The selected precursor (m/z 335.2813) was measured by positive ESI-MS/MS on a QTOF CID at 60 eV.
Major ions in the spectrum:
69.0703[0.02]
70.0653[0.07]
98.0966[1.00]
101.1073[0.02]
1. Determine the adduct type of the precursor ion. [M+H]+
2. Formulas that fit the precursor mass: C16H35FN4O2 (-1.1 ppm), C19H34N4O (+2.3 ppm), C18H39ClN2O (-3.2 ppm), C12H31FN10 (+6.9 ppm), C16H38N4OS (-7.8 ppm); 7 CHNOPSFCl formulas within 10 ppm
3. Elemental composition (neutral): C19H34N4O
4. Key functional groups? tertiary amine, urea, piperidine, piperazine
5. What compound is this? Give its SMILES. CN1CCN(CC2CCN(C(=O)NCC3CC=CCC3)CC2)CC1
